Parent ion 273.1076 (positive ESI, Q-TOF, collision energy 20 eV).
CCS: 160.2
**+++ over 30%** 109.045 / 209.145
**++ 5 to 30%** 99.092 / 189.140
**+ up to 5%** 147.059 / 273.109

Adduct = [M+H]+
Neutral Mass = 272.0995
Precursor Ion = C12H18FN2O2S+
Fragments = 109.045 C7H6F+; 99.092 C5H11N2+
Diagnostic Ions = 109.045 = fluorobenzyl
Formula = C12H17FN2O2S
Rdbe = 5
Groups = secondary amine; sulfonamide; benzene ring; piperazine; aryl fluoride
Smiles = c1(F)ccc(CS(=O)(=O)N2CCNC(C)C2)cc1
